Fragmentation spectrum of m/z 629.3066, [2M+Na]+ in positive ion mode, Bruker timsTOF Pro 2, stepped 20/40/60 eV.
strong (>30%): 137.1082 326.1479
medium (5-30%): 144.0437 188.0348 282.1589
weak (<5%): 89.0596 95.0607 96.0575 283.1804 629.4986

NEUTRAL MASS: 303.1583
FORMULA: C16H21N3O3
PRECURSOR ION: C32H42N6NaO6+
FRAGMENTS: 326.1479 C16H21N3NaO3+; 144.0437 C9H6NO+; 137.1082 C8H13N2+; 95.0607 C5H7N2+
SMILES: Cc1nn(C(C)C)cc1CN1CCc2occc2C1C(=O)O
